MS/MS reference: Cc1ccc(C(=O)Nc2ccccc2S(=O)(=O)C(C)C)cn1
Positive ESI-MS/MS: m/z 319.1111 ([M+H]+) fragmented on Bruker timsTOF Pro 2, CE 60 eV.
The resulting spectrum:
LOW: 78.0346, 80.0499, 81.0584, 119.0613, 141.0251, 166.0669, 168.0690, 170.0606, 193.0772, 195.0561, 210.0791 | MID: 92.0500, 183.0923, 184.0764 | HIGH: 93.0577, 211.0872
CCS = 177.0
